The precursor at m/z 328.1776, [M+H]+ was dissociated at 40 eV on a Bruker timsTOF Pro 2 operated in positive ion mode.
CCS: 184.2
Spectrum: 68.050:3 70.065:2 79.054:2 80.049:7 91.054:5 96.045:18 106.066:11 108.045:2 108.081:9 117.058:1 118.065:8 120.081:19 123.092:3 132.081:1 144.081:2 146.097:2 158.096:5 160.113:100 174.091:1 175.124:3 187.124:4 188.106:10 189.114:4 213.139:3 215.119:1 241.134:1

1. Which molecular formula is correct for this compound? C17H21N5O2
2. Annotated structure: CC(=O)NCc1cn(C2CCCN(c3ccc(C)cc3)C2=O)nn1
